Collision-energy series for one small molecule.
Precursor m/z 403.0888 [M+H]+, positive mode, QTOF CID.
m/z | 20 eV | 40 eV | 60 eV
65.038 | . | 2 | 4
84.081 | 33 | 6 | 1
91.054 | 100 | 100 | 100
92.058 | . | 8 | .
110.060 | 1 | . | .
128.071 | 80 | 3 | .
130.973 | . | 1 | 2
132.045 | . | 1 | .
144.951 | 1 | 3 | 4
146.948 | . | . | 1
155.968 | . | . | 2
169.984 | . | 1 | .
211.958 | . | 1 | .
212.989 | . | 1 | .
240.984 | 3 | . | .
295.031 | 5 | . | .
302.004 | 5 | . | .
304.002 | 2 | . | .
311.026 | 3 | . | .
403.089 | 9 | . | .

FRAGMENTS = 128.071 C6H10NO2+; 91.054 C7H7+; 84.081 C5H10N+
FORMULA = C20H19ClN2O3S
SMILES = O=C(c1cc(-c2ccc(Cl)s2)on1)N1CCC(OCc2ccccc2)CC1
